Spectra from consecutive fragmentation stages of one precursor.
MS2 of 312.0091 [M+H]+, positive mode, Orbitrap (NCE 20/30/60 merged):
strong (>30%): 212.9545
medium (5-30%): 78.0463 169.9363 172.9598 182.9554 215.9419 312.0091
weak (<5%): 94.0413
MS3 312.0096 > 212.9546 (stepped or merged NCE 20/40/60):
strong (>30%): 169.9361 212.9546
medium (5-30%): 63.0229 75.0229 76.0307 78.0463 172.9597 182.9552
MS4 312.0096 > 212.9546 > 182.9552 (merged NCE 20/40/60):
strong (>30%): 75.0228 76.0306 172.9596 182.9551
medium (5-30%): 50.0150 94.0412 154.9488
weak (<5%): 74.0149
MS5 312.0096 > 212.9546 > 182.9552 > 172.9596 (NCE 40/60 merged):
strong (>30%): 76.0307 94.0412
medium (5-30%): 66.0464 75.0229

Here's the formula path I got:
C10H11BrN5O2+ -(C2H5N5)-> C8H6BrO2+
Based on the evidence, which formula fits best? C10H10BrN5O2. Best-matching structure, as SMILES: COc1ccc(Br)cc1C(=O)Nc1nnn(C)n1.
